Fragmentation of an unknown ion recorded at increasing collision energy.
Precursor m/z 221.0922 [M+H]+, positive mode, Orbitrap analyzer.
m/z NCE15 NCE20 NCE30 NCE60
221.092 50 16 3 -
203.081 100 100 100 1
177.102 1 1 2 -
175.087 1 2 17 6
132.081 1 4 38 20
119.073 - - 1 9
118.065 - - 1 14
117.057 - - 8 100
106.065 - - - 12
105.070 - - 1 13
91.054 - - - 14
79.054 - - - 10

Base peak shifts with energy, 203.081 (C11H11N2O2+) first, then 117.057 (C8H7N+) at the top of the ramp.
{"fragments": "203.081 C11H11N2O2+, 175.087 C10H11N2O+, 132.081 C9H10N+, 118.065 C8H8N+, 117.057 C8H7N+, 106.065 C7H8N+, 91.054 C7H7+, 79.054 C6H7+", "formula": "C11H12N2O3", "smiles": "Cc1c(C(=O)O)cccc1N1CCNC1=O"}
